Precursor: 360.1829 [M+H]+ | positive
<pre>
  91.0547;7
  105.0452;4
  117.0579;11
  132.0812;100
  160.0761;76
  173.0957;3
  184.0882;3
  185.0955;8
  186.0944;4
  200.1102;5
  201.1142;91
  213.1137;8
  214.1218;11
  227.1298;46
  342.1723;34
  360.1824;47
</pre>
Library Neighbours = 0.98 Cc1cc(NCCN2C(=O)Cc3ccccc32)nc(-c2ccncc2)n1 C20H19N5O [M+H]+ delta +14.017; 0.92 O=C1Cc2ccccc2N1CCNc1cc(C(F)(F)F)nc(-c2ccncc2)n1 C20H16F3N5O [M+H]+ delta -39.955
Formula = C21H21N5O
Smiles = CCc1cc(NCCN2C(=O)Cc3ccccc32)nc(-c2ccncc2)n1
Instrument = Bruker timsTOF Pro 2
Collision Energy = 40 eV
Ccs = 193.5
